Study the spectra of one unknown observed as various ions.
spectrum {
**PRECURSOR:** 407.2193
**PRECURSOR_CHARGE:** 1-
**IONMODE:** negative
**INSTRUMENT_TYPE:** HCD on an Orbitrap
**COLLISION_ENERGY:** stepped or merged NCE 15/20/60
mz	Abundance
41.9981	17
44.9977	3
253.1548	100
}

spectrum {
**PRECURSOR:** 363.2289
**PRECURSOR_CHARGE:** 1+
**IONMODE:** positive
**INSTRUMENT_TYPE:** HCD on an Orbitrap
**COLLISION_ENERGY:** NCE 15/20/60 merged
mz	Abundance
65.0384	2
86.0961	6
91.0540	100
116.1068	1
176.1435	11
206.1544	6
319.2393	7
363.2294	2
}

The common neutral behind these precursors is 362.2211 from 407.2193 as [M+HCOO]-; 362.2216 from 363.2289 as [M+H]+.
What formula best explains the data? C20H30N2O4. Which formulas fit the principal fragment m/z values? from the [M+H]+ precursor, 319.2393 C19H31N2O2+; 206.1544 C13H20NO+; 176.1435 C12H18N+; 91.0540 C7H7+; 86.0961 C5H12N+. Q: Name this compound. calpeptin. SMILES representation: CCCCC(C=O)NC(=O)C(CC(C)C)NC(=O)OCc1ccccc1.
